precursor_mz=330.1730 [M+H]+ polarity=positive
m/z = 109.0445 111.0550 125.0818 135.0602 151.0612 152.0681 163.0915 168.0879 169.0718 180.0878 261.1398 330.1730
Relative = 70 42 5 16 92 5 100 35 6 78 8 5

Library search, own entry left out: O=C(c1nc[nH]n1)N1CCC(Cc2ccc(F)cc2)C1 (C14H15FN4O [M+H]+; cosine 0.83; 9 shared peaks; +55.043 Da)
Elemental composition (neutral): C17H20FN5O
Give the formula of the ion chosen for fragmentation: C17H21FN5O+
What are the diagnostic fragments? 109.0445 = fluorobenzyl
Molecular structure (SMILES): O=C(NCC1(Cc2ccc(F)cc2)CC1)N1CCn2ncnc2C1
Instrument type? Orbitrap ID-X
Energy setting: NCE 30%
